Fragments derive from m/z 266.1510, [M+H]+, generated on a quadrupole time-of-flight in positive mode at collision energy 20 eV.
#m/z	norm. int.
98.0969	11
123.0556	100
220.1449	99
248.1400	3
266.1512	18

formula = C13H19N3O3
fragments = 220.1449 C12H18N3O+, 123.0556 C6H7N2O+, 98.0969 C6H12N+
smiles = Cc1cc(C(=O)N2CCCC(C)C2C(=O)O)nn1C
